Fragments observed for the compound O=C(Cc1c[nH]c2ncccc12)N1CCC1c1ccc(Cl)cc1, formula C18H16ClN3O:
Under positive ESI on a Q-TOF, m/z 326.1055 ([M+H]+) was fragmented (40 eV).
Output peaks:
	115.055	0.03 "C9H7+"
	116.062	0.04 "C9H8+"
	131.061	0.47 "C8H7N2+"
	132.069	1.00 "C8H8N2+"
	145.077	0.07
	151.031	0.03 "C9H8Cl+"
	159.056	0.09 "C9H7N2O+"
	188.082	0.78 "C10H10N3O+"
	326.106	0.03 "C18H17ClN3O+"
CCS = 177.5
